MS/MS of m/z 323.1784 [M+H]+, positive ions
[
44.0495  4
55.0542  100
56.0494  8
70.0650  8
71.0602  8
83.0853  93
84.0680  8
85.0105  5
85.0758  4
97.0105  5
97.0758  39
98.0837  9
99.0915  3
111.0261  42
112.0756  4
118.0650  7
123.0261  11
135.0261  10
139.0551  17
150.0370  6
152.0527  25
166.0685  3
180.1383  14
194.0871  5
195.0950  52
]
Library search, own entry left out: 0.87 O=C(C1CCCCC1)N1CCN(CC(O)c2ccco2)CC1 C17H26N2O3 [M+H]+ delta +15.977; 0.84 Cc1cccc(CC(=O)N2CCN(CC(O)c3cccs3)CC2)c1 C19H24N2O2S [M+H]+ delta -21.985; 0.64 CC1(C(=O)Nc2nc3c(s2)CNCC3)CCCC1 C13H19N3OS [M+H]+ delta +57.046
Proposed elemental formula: C17H26N2O2S
Peak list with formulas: 195.0950 C10H15N2S+; 180.1383 C11H18NO+; 152.0527 C8H10NS+; 123.0261 C7H7S+; 111.0261 C6H7S+; 97.0758 C5H9N2+; 83.0853 C6H11+; 55.0542 C4H7+
Ring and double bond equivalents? 6
Proposed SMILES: O=C(CC1CCCC1)N1CCN(CC(O)c2cccs2)CC1
Instrument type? Orbitrap ID-X
Which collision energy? NCE 60%
